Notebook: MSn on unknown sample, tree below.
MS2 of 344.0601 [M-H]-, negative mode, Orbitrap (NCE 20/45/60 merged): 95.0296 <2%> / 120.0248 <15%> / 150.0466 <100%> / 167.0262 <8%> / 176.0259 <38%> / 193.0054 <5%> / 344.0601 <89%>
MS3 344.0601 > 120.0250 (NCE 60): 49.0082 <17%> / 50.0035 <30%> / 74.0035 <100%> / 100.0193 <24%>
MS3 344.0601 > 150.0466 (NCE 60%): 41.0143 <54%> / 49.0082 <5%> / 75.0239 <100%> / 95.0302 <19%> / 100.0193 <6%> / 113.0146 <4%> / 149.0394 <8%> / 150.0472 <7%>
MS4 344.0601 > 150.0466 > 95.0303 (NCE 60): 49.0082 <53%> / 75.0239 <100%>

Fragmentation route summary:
C17H12ClFN3O2- -(C10H9ClN2O2)-> C7H3FN-
C17H12ClFN3O2- -(C10H7ClO2)-> C7H5FN3- -(CHN3)-> C6H4F-
So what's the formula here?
C17H13ClFN3O2
Structural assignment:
O=C(Nc1n[nH]c2ccc(F)cc12)C1CCOc2ccc(Cl)cc21
